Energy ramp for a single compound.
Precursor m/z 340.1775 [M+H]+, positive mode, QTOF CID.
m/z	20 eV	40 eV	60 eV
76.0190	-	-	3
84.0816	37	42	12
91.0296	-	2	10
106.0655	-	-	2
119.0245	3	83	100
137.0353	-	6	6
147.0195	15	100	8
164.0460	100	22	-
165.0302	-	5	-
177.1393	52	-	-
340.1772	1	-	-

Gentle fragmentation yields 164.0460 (C7H6N3O2+) as the main ion, while stronger fragmentation makes 119.0245 (C6H3N2O+) the main ion.
Question: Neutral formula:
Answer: C18H21N5O2
Question: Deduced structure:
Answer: NC(=O)c1ccc(NC(=O)N2CCCC(Nc3ccccc3)C2)cn1
